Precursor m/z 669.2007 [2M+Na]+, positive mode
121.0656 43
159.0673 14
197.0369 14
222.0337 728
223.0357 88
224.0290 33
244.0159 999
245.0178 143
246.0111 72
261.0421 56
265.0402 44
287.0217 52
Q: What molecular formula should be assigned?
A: C13H17N5O3S
Q: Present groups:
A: amide; imide; urea; thioether; furan
Q: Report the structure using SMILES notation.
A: CC(C)NC(=O)NC(=O)CSc1nnc(-c2ccco2)n1C
Q: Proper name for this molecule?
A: 1-(2-{[5-(furan-2-yl)-4-methyl-4H-1,2,4-triazol-3-yl]sulfanyl}acetyl)-3-(propan-2-yl)urea
Q: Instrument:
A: Bruker timsTOF Pro 2
Q: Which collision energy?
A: 60 eV
Q: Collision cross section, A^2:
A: 244.3
